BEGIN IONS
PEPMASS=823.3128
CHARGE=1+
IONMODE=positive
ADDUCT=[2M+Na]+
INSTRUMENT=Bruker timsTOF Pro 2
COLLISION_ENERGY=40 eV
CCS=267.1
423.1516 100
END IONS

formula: C19H23F3N2O4
